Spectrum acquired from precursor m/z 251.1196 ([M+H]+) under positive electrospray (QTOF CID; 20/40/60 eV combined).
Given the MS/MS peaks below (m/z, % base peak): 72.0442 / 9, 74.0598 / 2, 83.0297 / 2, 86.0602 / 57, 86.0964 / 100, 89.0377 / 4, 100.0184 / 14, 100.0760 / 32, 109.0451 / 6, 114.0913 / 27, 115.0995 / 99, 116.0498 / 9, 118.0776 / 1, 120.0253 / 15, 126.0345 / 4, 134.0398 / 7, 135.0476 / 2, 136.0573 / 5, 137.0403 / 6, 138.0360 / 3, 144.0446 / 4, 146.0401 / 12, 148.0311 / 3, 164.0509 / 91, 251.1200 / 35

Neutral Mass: 250.1118
Precursor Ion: C13H16FN2O2+
Fragments: 164.0509 C9H7FNO+, 115.0995 C6H13NO+, 100.0760 C5H10NO+, 86.0964 C5H12N+, 86.0602 C4H8NO+
Formula: C13H15FN2O2
Rdbe: 7
Groups: amide, nitrile, benzene ring, aryl fluoride
Smiles: CCCNC(=O)C(C)Oc1ccc(C#N)c(F)c1
